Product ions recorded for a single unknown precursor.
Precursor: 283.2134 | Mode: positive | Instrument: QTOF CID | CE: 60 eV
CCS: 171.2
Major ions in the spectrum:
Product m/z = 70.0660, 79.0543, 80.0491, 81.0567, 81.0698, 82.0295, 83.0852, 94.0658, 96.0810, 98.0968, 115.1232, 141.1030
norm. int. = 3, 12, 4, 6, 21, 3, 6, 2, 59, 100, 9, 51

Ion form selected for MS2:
[M+H]+
Fragment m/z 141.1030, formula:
C7H13N2O+
What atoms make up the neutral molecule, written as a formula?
C14H26N4O2
Index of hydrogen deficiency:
4
Which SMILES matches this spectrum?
O=C(N)NCC1CCCN(C(=O)NC2CCCCC2)C1
